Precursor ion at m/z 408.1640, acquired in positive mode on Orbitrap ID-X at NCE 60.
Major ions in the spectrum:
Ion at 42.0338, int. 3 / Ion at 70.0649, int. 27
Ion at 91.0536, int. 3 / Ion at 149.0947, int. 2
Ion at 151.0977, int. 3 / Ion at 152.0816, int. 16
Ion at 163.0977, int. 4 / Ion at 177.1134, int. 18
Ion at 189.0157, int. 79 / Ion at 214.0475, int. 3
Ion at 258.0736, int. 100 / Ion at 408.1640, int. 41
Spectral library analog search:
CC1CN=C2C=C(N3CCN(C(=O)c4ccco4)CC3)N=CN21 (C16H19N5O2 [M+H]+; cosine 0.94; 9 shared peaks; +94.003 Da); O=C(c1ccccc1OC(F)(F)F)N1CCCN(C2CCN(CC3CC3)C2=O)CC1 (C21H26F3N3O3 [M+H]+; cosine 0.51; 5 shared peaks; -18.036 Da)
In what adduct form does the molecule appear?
[M+H]+
What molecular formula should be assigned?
C19H20F3N5O2
SMILES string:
CC1CN=C2C=C(N3CCN(C(=O)c4cccc(OC(F)(F)F)c4)CC3)N=CN21
Compound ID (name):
1-{3-METHYL-2H,3H-IMIDAZO[1,2-C]PYRIMIDIN-7-YL}-4-[3-(TRIFLUOROMETHOXY)BENZOYL]PIPERAZINE
